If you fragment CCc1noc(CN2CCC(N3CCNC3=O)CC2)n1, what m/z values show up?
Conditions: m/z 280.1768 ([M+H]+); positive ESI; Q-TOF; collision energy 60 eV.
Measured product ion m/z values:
TALL	139.0875
MEDIUM	81.0581 / 85.0404 / 96.0819 / 125.0720
SHORT	79.0551 / 80.0505 / 82.0660 / 94.0658 / 97.0769 / 98.0973
